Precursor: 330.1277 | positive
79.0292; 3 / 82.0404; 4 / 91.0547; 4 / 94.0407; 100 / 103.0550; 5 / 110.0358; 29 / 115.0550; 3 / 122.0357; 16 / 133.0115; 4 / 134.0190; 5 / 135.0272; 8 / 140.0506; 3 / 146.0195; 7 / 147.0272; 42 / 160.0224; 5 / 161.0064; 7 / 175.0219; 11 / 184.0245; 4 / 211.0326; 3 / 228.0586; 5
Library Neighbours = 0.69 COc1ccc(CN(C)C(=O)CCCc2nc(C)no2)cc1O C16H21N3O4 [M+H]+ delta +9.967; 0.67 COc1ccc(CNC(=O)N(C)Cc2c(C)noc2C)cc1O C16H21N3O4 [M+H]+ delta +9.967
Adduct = [M+H]+
Neutral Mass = 329.1198
Candidate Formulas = C17H19N3O2S (+1.9 ppm), C11H21F2N3O4S (-5.0 ppm), C13H25ClFNO3S (-7.1 ppm), C9H17F6N3O3 (+9.2 ppm), C14H21Cl2N5 (+9.2 ppm); 54 CHNOPSFCl formulas within 10 ppm
Formula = C17H19N3O2S
Rdbe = 10
Groups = amide, methoxy, benzene ring, thiophene, pyrazole
Smiles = COCc1c(C(=O)Nc2ccnn2C(C)C)sc2ccccc12
Instrument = Bruker timsTOF Pro 2
Collision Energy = 60 eV
Ccs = 176.6
